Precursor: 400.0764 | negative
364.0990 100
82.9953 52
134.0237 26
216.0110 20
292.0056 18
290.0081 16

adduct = [M+Cl]-
formula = C21H19NO3S
smiles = Cc1ccc(C(=O)COc2cccc(NC(=O)c3cccs3)c2)cc1C
instrument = Orbitrap ID-X
collision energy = stepped or merged NCE 15/20/60
